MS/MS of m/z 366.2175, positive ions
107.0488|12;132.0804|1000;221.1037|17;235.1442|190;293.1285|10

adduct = [M+H]+
candidate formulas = C22H27N3O2 (-0.3 ppm), C17H28ClN7 (+2.1 ppm), C17H27F4N3O (+3.3 ppm); 16 CHNOPSFCl formulas within 5 ppm
formula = C22H27N3O2
precursor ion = C22H28N3O2+
fragments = 235.1442 C13H19N2O2+, 132.0804 C9H10N+
rdbe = 11
smiles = CC(C)CN(C(=O)c1cc(C2CC2)[nH]c(=O)c1)C1CCCc2cccnc21
instrument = Orbitrap ID-X
collision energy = NCE 30%
